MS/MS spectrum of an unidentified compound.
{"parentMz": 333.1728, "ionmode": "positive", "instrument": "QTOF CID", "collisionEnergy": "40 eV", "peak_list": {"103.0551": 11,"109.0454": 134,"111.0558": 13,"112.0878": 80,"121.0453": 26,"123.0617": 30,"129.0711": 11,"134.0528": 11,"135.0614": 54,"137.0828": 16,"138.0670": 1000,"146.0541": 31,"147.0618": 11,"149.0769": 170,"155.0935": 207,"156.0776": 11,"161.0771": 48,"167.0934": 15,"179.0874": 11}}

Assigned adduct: [M+H]+. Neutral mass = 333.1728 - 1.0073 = 332.1655 Da.
Mass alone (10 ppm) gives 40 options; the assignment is C17H21FN4O2, error +2.0 ppm, RDBE 9.
What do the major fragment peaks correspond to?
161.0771 C11H10F+, loss of C6H12N4O2
149.0769 C10H10F+, loss of C7H12N4O2
146.0541 C10H7F+, loss of C7H15N4O2
135.0614 C9H8F+, loss of C8H14N4O2
112.0878 C5H10N3+, loss of C12H12FNO2
109.0454 C7H6F+, loss of C10H16N4O2; fluorobenzyl
Possible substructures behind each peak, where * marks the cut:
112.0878 *c1c(C)nn(C)c1N
The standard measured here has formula C17H21FN4O2 and structure Cc1nn(C)c(N)c1C(=O)NC1(c2cccc(F)c2)CCOCC1.
Some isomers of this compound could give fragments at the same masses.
